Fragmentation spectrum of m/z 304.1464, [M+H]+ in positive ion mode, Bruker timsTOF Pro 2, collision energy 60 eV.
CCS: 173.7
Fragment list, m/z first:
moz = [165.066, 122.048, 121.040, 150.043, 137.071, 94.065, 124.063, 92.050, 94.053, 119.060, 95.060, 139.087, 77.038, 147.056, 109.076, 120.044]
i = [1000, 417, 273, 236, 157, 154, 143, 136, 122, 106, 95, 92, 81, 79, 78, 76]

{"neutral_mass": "303.1383", "precursor_ion": "C16H19FN3O2+", "fragments": "165.066 C8H9N2O2+, 122.048 C6H6N2O+, 121.040 C6H5N2O+", "formula": "C16H18FN3O2", "rdbe": "9", "groups": "urea; benzene ring; pyridine; aryl fluoride", "smiles": "Cc1cc(=O)n(C)cc1NC(=O)NCCc1ccccc1F"}
